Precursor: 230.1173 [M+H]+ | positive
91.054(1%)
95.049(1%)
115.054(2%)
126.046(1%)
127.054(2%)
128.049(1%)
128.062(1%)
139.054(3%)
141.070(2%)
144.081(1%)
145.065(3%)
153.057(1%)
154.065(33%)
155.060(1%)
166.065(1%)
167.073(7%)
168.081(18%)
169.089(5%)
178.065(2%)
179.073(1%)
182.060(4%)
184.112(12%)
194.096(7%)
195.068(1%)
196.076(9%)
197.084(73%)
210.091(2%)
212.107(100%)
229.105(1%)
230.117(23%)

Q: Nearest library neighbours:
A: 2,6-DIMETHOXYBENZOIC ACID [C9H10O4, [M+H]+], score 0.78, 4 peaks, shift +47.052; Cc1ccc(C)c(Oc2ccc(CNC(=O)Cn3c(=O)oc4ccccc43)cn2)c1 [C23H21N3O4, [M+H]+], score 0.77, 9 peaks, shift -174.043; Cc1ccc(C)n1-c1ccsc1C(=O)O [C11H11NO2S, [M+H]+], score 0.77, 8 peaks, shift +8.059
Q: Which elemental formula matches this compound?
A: C14H15NO2
Q: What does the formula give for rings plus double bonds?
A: 8
Q: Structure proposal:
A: Cc1ccc(-n2c(C)ccc2C)c(C(=O)O)c1
Q: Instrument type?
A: Orbitrap ID-X, MSn scans merged into one pseudo-MS2
Q: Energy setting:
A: stepped or merged NCE 20/30/40/60
